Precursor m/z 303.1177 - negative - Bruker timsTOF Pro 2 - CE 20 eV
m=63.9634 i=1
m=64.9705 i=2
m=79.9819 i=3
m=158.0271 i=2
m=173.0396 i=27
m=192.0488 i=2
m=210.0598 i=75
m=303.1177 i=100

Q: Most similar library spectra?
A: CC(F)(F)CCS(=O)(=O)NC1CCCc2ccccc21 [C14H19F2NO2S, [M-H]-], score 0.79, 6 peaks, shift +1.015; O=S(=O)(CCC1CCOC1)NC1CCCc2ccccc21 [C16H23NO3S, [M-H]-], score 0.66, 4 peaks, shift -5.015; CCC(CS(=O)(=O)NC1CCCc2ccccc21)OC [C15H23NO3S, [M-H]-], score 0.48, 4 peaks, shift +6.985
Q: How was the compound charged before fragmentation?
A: [M-H]-
Q: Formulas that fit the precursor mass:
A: C16H20N2O2S (+1.4 ppm), C21H17FO (-4.5 ppm), C7H19F2N6O3P (+8.4 ppm); 42 CHNOPSFCl formulas within 10 ppm
Q: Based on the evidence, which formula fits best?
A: C16H20N2O2S
Q: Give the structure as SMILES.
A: N#CC1CCC(S(=O)(=O)NC2CCCc3ccccc32)C1
